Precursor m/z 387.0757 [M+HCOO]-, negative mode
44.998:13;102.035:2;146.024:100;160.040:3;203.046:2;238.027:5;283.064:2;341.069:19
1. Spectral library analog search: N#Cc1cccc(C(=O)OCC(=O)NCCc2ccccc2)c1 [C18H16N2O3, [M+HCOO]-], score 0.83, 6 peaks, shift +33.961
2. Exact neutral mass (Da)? 342.0771
3. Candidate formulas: C9H17F3O10 (+0.3 ppm), C18H15ClN2O3 (+1.1 ppm), C14H13F3N4OS (+3.7 ppm), C8H16ClFN8O2S (-4.2 ppm); 53 CHNOPSFCl formulas within 5 ppm
4. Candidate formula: C18H15ClN2O3
5. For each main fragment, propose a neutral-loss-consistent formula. 341.069 C18H14ClN2O3-, 238.027 C11H9ClNO3-, 44.998 CHO2-
6. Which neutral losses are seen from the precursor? CH2O2 (formic acid from the adduct) to 341.069
7. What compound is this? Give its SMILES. N#Cc1ccc(C(=O)OCC(=O)NCCc2ccc(Cl)cc2)cc1
8. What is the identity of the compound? {[2-(4-chlorophenyl)ethyl]carbamoyl}methyl 4-cyanobenzoate
9. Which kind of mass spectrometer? Orbitrap ID-X
10. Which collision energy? NCE 20
